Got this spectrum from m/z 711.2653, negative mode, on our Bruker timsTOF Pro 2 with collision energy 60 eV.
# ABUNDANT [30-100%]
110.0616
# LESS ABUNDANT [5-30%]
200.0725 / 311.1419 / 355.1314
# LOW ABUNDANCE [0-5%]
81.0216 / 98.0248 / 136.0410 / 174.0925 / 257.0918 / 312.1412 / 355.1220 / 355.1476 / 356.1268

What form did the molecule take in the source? [2M-H]-. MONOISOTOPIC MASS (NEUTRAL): 356.1372. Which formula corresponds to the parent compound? C19H20N2O5. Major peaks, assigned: 355.1314 C19H19N2O5-; 311.1419 C18H19N2O3-; 257.0918 C14H13N2O3-; 200.0725 C12H10NO2-; 174.0925 C11H12NO-; 110.0616 C6H8NO-. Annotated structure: Cc1oc(CNC(=O)Cc2ccc(N3CCCC3=O)cc2)cc1C(=O)O. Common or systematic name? 2-methyl-5-({2-[4-(2-oxopyrrolidin-1-yl)phenyl]acetamido}methyl)furan-3-carboxylic acid.
